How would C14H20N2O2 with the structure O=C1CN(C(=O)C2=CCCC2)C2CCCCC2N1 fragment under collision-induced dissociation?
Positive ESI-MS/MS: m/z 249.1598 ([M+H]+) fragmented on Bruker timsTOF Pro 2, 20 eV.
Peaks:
{"mz": [95.0494, 98.0968, 110.0968, 155.1182, 192.1390, 203.1552, 221.1651, 249.1605], "rel": [67, 8, 14, 22, 3, 9, 34, 100], "ion": ["C6H7O+", "C6H12N+", "C7H12N+", "C8H15N2O+", "C12H18NO+", "C13H19N2+", "C13H21N2O+", "C14H21N2O2+"]}
